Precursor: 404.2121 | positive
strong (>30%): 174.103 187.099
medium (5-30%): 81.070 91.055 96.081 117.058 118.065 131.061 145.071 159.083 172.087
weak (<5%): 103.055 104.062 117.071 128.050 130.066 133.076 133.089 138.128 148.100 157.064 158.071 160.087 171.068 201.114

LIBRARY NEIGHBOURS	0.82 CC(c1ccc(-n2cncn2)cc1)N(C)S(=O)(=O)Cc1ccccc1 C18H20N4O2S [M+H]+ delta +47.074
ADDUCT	[M+H]+
NEUTRAL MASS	403.2042
FORMULA	C20H29N5O2S
FRAGMENTS	187.099 C10H11N4+, 174.103 C10H12N3+, 172.087 C10H10N3+, 96.081 C6H10N+, 91.055 C7H7+, 81.070 C6H9+
DIAGNOSTIC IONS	91.055 = benzyl/tropylium
SMILES	CC(c1ccc(-n2cncn2)cc1)N(C)S(=O)(=O)N1CCCC2CCCCC21
INSTRUMENT	Bruker timsTOF Pro 2
COLLISION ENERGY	60 eV
CCS	209.0
